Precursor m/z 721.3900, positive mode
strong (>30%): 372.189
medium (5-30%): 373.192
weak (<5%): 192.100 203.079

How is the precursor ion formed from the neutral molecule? [2M+Na]+
Formula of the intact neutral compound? C18H27N3O4
What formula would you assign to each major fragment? 372.189 C18H27N3NaO4+
Predicted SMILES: CC(C)(C)CC(=O)NC(C)C(=O)N1CCN(c2ccc(C)o2)C(=O)C1
MS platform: Bruker timsTOF Pro 2
CE: 60 eV
CCS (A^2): 256.9
